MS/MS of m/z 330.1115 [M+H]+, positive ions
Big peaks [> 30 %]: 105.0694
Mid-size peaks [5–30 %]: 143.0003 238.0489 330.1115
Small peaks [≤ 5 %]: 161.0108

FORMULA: C16H16ClN5O
RDBE: 11
SMILES: Cc1ccccc1Cn1cc(NC(=O)c2nn(C)cc2Cl)cn1
INSTRUMENT: Orbitrap ID-X
COLLISION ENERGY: 20% (normalized)
